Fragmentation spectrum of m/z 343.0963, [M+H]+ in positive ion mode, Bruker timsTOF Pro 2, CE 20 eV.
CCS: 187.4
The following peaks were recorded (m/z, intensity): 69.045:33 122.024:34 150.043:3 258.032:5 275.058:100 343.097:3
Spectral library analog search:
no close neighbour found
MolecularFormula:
C17H15ClN4O2
Substructure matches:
amide; benzene ring; pyridine; imidazole; aryl chloride
What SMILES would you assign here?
O=C(NCC(c1ccc(Cl)cc1)n1ccnc1)c1cc[nH]c(=O)c1
